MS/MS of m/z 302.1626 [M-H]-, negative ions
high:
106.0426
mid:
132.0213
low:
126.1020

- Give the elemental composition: C15H21N5O2
- Connectivity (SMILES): COc1ccc(CC(=O)N(Cc2nnn[nH]2)CC(C)C)cc1
- Which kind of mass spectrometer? Bruker timsTOF Pro 2
- Collision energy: 60 eV
- CCS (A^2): 179.2
